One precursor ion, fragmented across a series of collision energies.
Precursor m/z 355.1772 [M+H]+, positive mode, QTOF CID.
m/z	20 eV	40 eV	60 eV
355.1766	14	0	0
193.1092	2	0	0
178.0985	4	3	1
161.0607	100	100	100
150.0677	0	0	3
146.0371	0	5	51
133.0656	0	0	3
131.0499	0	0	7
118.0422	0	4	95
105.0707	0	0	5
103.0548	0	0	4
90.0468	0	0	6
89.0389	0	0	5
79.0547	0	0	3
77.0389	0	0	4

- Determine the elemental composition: C19H22N4O3
- Structure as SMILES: COc1ccc2oc(CNC3CCCN(c4ncc[nH]c4=O)C3)cc2c1
